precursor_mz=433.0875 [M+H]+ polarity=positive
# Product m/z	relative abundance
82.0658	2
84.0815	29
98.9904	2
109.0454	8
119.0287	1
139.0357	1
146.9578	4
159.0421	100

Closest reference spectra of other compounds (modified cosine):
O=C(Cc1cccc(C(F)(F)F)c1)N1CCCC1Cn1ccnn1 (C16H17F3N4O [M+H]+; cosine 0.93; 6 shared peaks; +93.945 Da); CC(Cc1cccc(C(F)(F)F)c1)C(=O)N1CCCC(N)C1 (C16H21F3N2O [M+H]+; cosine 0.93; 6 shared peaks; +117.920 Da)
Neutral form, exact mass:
432.0789
Which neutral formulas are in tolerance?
C18H19F3N2O3S2 (+3.0 ppm), C23H19F3OS2 (-6.3 ppm), C14H22F2N2O7S2 (-7.9 ppm), C17H18ClF5O5 (+9.1 ppm); 325 CHNOPSFCl formulas within 10 ppm
So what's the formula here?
C18H19F3N2O3S2
What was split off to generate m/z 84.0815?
C13H10F3NO3S2
SMILES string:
O=C(Cc1cccc(C(F)(F)F)c1)N1CCC(NS(=O)(=O)c2cccs2)CC1
Can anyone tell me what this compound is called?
N-(1-{2-[3-(trifluoromethyl)phenyl]acetyl}piperidin-4-yl)thiophene-2-sulfonamide
Which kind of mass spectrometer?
Bruker timsTOF Pro 2
Energy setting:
60 eV
Collision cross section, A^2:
192.2
